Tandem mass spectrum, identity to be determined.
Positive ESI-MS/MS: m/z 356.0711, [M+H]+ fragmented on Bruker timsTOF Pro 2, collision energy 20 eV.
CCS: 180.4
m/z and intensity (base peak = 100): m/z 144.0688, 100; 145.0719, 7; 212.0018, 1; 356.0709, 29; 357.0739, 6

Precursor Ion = C17H14N3O4S+
Formula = C17H13N3O4S
Name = 3-methyl-2-oxo-N-(quinolin-8-yl)-2,3-dihydro-1,3-benzoxazole-6-sulfonamide
Smiles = Cn1c(=O)oc2cc(S(=O)(=O)Nc3cccc4cccnc34)ccc21
